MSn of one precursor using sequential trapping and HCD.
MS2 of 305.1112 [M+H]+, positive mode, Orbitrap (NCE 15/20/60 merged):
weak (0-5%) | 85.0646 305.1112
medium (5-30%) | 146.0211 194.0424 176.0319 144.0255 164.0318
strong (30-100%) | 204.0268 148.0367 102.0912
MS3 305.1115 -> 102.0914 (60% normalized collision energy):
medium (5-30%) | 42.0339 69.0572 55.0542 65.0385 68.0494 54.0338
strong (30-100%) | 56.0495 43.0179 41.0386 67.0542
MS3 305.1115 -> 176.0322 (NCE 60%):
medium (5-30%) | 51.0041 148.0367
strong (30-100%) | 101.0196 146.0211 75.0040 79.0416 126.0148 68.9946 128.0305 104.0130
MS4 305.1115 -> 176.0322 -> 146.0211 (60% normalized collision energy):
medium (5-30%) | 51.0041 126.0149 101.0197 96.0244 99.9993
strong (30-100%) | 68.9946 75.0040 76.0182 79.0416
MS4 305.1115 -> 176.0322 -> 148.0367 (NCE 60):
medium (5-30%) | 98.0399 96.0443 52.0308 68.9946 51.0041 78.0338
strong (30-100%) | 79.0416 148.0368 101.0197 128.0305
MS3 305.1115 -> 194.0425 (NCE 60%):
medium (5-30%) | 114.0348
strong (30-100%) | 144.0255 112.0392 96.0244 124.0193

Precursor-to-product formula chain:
C13H16F3N2O3+ -(C8H4F3NO2)-> C5H12NO+
C13H16F3N2O3+ -(C6H11NO2)-> C7H5F3NO+ -(CH2O)-> C6H3F3N+
C13H16F3N2O3+ -(C6H11NO2)-> C7H5F3NO+ -(CO)-> C6H5F3N+
Give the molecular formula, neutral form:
C13H15F3N2O3
Annotation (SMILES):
O=C(Cn1cccc(C(F)(F)F)c1=O)NCC1CCCO1
